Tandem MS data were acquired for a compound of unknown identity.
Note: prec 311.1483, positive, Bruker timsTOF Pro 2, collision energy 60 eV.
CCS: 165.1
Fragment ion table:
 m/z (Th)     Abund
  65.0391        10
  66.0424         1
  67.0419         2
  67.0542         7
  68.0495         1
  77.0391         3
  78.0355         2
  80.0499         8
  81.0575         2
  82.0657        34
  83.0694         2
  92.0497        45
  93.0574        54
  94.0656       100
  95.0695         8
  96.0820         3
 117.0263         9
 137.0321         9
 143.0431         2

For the [M+H]+ case the neutral comes to 311.1483 - 1.0073 = 310.1410 Da.
32 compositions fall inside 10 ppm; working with C15H17F3N4 (+1.6 ppm; RDBE 8).
Fragment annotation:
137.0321 C4H4F3N2+, loss of C11H14N2
94.0656 C6H8N+, loss of C9H10F3N3
92.0497 C6H6N+, loss of C9H12F3N3
82.0657 C5H8N+, loss of C10H10F3N3
65.0391 C5H5+, loss of C10H13F3N4
Product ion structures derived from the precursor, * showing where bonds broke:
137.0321 *c1nc(C(F)(F)F)c[nH]1
94.0656 *Cc1cccnc1
92.0497 *Cc1cccnc1
82.0657 *C1CCN(*)CC1
Final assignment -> 3-({4-[4-(trifluoromethyl)-1H-imidazol-2-yl]piperidin-1-yl}methyl)pyridine, C15H17F3N4, FC(F)(F)c1c[nH]c(C2CCN(Cc3cccnc3)CC2)n1
